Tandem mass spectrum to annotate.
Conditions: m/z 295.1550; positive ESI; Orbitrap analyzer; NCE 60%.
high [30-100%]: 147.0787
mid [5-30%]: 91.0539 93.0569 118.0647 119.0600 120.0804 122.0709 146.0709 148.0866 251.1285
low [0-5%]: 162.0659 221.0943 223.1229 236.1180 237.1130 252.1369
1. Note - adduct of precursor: [M+H]+
2. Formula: C17H18N4O
3. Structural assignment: Cc1cccc(N(C)C(=O)c2cc(C)nc3n[nH]c(C)c23)c1
